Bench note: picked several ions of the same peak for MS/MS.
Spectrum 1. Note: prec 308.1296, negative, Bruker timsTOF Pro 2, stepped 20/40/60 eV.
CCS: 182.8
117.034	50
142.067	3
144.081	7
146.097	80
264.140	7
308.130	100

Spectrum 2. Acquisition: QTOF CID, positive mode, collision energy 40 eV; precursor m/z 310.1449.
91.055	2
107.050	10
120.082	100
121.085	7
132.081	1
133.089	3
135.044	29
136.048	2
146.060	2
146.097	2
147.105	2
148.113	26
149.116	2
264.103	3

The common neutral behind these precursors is 309.1369 from 308.1296 as [M-H]-; 309.1376 from 310.1449 as [M+H]+.
{"formula": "C19H19NO3", "fragments": "from the [M+H]+ precursor, 148.113 C10H14N+; 135.044 C8H7O2+; 120.082 C8H10N+; 107.050 C7H7O+", "smiles": "Cc1ccc2c(c1)N(C(=O)Cc1ccc(C(=O)O)cc1)CCC2"}
